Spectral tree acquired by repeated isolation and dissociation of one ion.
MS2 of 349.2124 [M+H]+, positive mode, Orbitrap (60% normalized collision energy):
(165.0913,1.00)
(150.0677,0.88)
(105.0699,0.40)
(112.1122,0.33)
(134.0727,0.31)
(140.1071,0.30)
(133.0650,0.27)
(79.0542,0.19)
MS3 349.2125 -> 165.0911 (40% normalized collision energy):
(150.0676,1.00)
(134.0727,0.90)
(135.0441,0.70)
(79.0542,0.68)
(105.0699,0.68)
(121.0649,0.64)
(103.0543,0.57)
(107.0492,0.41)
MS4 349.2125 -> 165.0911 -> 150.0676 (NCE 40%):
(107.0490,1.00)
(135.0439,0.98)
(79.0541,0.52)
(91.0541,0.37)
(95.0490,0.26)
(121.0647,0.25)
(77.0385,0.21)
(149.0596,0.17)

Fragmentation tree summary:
C19H29N2O4+ -(C9H16N2O2)-> C10H13O2+ -(CH3)-> C9H10O2+
formula: C19H28N2O4
smiles: O(C)c1ccc(C(C)NC(=O)CN2CCCCCCC2=O)cc1OC
